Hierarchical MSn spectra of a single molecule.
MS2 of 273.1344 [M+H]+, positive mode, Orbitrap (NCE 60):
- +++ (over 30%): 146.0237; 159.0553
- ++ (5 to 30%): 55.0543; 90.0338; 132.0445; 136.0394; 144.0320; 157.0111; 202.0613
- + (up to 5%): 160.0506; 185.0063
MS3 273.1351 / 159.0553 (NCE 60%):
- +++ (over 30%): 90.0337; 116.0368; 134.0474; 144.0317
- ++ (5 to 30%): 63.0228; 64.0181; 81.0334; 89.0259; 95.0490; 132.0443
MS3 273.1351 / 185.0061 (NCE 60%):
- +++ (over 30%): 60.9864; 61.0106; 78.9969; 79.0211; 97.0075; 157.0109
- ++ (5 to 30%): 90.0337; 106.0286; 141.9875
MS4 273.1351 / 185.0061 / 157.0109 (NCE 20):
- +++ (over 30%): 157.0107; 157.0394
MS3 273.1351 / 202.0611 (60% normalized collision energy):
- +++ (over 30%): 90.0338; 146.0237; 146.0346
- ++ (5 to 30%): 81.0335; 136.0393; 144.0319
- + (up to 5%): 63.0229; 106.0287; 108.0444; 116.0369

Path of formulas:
C14H17N4O2+, minus C5H10N2O gives C9H7N2O+
C14H17N4O2+, minus C4H9N gives C10H8N3O2+
Which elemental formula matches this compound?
C14H16N4O2
Resolved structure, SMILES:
Cc1nnc(-c2ccc(NC(=O)N3CCCC3)cc2)o1
